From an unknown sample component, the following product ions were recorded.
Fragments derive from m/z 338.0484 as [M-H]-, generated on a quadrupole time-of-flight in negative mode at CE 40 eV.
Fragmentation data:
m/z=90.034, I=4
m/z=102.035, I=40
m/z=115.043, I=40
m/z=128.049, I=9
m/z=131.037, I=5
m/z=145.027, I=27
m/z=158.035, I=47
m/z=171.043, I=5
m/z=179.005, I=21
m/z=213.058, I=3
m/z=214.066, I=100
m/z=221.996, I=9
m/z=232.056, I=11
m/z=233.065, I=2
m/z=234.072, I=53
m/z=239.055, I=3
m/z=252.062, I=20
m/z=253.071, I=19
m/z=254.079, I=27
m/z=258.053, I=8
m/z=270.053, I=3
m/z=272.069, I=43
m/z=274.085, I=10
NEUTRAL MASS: 339.0541
PRECURSOR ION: C16H11F3NO2S-
FORMULA: C16H12F3NO2S
SMILES: N#Cc1cccc(CS(=O)(=O)Cc2cccc(C(F)(F)F)c2)c1
